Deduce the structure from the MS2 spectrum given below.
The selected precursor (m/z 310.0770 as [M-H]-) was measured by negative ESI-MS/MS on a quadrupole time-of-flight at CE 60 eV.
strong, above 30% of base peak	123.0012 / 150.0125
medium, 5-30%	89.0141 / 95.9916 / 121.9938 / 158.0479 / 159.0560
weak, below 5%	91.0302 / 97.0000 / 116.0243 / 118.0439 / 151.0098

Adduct [M-H]- -> M = 310.0770 + 1.0073 = 311.0843 Da
Accurate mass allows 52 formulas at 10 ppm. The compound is C15H13N5OS (+0.6 ppm, 12 rings plus double bonds).
Fragment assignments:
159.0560 C9H7N2O-, loss of C6H5N3S
150.0125 C6H4N3S-, loss of C9H8N2O
Match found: C15H13N5OS / CC(Nc1ncnc2sccc12)c1ccc2[nH]c(=O)[nH]c2c1
